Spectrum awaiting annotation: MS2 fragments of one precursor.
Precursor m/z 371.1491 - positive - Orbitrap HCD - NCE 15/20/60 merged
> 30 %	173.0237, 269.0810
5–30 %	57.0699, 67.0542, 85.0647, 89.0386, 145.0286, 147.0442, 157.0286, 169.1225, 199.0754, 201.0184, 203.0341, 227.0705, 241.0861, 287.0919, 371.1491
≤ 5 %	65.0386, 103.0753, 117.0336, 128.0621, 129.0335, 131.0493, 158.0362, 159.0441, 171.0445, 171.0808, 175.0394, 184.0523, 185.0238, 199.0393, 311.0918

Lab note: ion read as [M+H-H2O]+, so M = 371.1491 + 17.0033 = 388.1524 Da.
Formula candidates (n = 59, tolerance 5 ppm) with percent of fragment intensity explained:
C21H24O7 +0.5 ppm, 100%
C19H26F2O4S +1.0 ppm, 89%
C15H25N4O6P +3.1 ppm, 85%
C21H24O7 was retained as the molecular formula: +0.5 ppm, RDBE 10, best fragment agreement.
With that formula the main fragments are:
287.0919 C16H15O5+, loss of C5H8O
269.0810 C16H13O4+, loss of C5H10O2
241.0861 C15H13O3+, loss of C6H10O3
203.0341 C11H7O4+, loss of C10H16O2
201.0184 C11H5O4+, loss of C10H18O2
173.0237 C10H5O3+, loss of C11H18O3
57.0699 C4H9+, loss of C17H14O6; butyl cation
Which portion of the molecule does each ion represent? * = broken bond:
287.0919 *C(COc1c2occc2cc2ccc(=O)oc12)C(C)(C)O
269.0810 *C(COc1c2occc2cc2ccc(=O)oc12)C(*)(C)C
203.0341 *Oc1c2occc2cc2ccc(=O)oc12
201.0184 *Oc1c2occc2cc2ccc(=O)oc12
What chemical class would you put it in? Coumarins and derivatives / Furanocoumarins
The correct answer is Heraclenol 2'-O-isovalerate, C21H24O7, SMILES c1c2ccoc2c(OCC(OC(=O)CC(C)C)C(C)(C)O)c2oc(=O)ccc12.
